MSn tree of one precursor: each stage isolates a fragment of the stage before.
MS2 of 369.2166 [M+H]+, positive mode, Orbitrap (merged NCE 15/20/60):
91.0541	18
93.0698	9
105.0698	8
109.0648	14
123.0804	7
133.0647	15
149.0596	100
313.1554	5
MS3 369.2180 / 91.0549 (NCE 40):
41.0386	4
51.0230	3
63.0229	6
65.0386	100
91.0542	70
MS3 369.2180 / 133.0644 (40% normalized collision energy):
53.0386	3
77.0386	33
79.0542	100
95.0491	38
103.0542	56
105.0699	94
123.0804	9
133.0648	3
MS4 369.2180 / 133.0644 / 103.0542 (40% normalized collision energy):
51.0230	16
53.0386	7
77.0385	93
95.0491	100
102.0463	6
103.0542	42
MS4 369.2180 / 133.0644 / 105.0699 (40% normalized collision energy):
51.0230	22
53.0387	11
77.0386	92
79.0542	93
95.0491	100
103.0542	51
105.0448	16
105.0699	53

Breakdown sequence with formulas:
C22H29N2O3+, minus C15H22N2O3 gives C7H7+
C22H29N2O3+, minus C13H20N2O2 gives C9H9O+, minus CH2O gives C8H7+
C22H29N2O3+, minus C13H20N2O2 gives C9H9O+, minus CO gives C8H9+
Empirical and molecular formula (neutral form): C22H28N2O3
Identity: Methoxyfenozide
Q: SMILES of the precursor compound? COc1cccc(C(=O)NN(C(=O)c2cc(C)cc(C)c2)C(C)(C)C)c1C
